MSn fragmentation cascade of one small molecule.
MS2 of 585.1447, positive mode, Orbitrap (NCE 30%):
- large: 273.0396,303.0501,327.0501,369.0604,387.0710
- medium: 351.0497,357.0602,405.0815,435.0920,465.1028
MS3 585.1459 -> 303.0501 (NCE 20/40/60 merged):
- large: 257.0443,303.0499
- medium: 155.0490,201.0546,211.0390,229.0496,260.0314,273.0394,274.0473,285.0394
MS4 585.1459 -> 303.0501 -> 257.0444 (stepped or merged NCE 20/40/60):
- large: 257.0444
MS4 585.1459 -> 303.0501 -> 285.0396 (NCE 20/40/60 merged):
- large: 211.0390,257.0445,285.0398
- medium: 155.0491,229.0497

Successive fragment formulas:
C25H29O16+ -(C10H18O9)-> C15H11O7+ -(CH2O2)-> C14H9O5+
C25H29O16+ -(C10H18O9)-> C15H11O7+ -(H2O)-> C15H9O6+
{"adduct": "[M+H]+", "formula": "C25H28O16", "class": "Benzopyrans", "smiles": "O=c1c2cc(OC3OC(CO)C(O)C(O)C3O)c(O)cc2oc2cc(O)c(C3OC(CO)C(O)C(O)C3O)c(O)c12", "name": "Neomangiferin"}
